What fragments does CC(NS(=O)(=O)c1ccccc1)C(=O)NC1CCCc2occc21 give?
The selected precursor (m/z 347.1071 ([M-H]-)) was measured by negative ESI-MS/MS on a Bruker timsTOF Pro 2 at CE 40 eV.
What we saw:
Strong (over 30%)	141.002 [C6H5O2S-]; 156.013 [C6H6NO2S-]
Medium (5 to 30%)	92.051 [C6H6N-]; 182.028 [C8H8NO2S-]; 347.107 [C17H19N2O4S-]
Weak (up to 5%)	109.066 [C7H9O-]; 205.099 [C11H13N2O2-]; 227.049 [C9H11N2O3S-]
